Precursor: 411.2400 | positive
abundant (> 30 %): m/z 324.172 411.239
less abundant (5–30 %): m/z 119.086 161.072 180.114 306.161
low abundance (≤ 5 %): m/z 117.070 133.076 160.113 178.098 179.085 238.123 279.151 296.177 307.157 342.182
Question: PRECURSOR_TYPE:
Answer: [M+H]+
Question: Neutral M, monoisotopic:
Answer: 410.2318
Question: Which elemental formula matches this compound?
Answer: C23H30N4O3
Question: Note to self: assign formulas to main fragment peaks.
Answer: 324.172 C19H22N3O2+, 306.161 C19H20N3O+, 296.177 C18H22N3O+, 279.151 C18H19N2O+, 180.114 C9H14N3O+, 161.072 C9H9N2O+, 133.076 C8H9N2+, 119.086 C9H11+
Question: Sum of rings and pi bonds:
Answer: 11
Question: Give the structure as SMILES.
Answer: CCc1ccc(CC(=O)NCC2CCn3ncc(C(=O)N4CCOCC4)c3C2)cc1
Question: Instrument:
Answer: Bruker timsTOF Pro 2
Question: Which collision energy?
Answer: stepped 20/40/60 eV
Question: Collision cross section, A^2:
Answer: 201.1
